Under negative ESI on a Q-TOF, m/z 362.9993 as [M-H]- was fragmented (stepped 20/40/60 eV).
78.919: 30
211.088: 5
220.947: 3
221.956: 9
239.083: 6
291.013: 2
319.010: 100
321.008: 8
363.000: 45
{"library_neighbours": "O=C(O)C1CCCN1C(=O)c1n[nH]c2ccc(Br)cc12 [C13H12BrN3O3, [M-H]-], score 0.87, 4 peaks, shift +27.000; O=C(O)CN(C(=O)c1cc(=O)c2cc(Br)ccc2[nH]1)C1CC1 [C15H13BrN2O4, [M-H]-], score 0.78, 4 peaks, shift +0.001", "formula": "C15H13BrN2O4", "precursor_ion": "C15H12BrN2O4-", "diagnostic_ions": "78.919 = bromide", "rdbe": "10", "smiles": "O=C(O)C1CCCN1C(=O)c1cc(=O)c2cc(Br)ccc2[nH]1", "name": "(2R)-1-(6-bromo-4-oxo-1,4-dihydroquinoline-2-carbonyl)pyrrolidine-2-carboxylic acid"}
